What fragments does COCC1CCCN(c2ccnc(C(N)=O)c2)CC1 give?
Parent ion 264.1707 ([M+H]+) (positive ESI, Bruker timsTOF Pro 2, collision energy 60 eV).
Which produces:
strong (>30%): 121.0774 [C7H9N2+] 78.0358 [C5H4N+] 145.0773 [C9H9N2+] 107.0616 [C6H7N2+] 119.0632 105.0453 [C6H5N2+] 91.0551 [C7H7+] 77.0401 [C6H5+]
CCS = 163.8
